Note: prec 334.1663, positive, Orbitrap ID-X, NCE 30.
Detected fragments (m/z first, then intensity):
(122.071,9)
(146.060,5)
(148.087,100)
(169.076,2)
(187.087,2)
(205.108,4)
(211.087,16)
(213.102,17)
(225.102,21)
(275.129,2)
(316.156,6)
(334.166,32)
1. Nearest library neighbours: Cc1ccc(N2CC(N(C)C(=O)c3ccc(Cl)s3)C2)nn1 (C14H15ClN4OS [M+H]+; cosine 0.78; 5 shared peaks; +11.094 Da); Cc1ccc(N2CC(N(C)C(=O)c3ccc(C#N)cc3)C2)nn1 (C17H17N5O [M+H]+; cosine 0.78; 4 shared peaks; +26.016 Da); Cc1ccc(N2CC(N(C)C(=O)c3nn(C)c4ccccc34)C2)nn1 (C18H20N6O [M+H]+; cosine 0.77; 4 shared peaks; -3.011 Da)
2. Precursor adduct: [M+H]+
3. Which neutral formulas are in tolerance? C19H19N5O (+0.2 ppm), C13H26F3NO3S (+1.4 ppm), C12H25F2NO7 (-2.7 ppm), C10H25ClFN5O4 (+3.3 ppm); 19 CHNOPSFCl formulas within 5 ppm
4. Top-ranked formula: C19H19N5O
5. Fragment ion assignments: 225.102 C14H13N2O+; 213.102 C13H13N2O+; 211.087 C13H11N2O+; 148.087 C8H10N3+; 122.071 C6H8N3+
6. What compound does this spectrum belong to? N-methyl-N-[1-(6-methylpyridazin-3-yl)azetidin-3-yl]isoquinoline-1-carboxamide
7. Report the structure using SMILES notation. Cc1ccc(N2CC(N(C)C(=O)c3nccc4ccccc34)C2)nn1
